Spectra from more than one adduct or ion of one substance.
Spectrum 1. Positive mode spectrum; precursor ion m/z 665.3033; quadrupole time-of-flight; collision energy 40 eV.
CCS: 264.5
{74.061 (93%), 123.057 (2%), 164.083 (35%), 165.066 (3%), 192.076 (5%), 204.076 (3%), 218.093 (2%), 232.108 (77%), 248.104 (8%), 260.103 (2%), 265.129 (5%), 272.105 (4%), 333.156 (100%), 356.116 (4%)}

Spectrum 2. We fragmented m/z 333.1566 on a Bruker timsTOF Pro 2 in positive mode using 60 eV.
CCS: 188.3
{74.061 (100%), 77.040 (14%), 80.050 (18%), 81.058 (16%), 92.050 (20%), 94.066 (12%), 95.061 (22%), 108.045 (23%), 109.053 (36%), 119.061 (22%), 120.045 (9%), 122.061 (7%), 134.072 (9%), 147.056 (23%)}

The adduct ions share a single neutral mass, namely 332.1480 from 665.3033 as [2M+H]+; 332.1493 from 333.1566 as [M+H]+.
Q: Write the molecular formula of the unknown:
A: C16H20N4O4
Q: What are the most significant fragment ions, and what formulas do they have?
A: from the [2M+H]+ precursor, 333.156 C16H21N4O4+; 248.104 C12H14N3O3+; 232.108 C12H14N3O2+; 164.083 C8H10N3O+; 74.061 C3H8NO+
Q: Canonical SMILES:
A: COCC(N)C(=O)Nc1ccc(OCc2noc(C3CC3)n2)cc1
